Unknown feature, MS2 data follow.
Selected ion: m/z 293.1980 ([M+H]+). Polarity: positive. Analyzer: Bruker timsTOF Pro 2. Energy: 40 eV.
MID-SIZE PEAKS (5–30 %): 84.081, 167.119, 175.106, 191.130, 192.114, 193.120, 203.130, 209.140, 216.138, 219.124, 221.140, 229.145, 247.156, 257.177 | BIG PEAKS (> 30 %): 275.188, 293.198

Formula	C15H24N4O2
Groups	alcohol, aniline nitrogen, pyrrolidine, pyrimidine
Smiles	Cc1cnc(N2CCCC2CO)nc1N1CCCC1CO
